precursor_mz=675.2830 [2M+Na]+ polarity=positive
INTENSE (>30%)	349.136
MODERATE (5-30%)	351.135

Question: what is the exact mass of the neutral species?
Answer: 326.1464
Question: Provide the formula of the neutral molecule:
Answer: C16H23FN2O2S
Question: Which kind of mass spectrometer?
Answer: Bruker timsTOF Pro 2
Question: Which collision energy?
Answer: 20/40/60 eV combined
Question: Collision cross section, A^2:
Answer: 241.7
